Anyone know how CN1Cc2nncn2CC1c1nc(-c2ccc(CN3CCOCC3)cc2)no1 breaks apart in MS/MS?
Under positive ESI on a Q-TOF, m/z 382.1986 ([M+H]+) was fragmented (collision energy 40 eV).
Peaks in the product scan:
<mass>68.050 82.065 96.056 109.076 116.049 131.061 136.075 137.083 159.056 185.071 186.104 198.103 216.113 295.129</mass>
<intensity>51 36 22 213 34 114 20 1000 38 64 32 33 21 43</intensity>
<annotation>"C4H6N+" "C5H8N+" "C4H6N3+" "" "C8H6N+" "C8H7N2+" "" "C6H9N4+" "C9H7N2O+" "C11H9N2O+" "C11H12N3+" "C12H12N3+" "C12H14N3O+" "C15H15N6O+"</annotation>
Ion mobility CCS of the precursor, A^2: 202.8
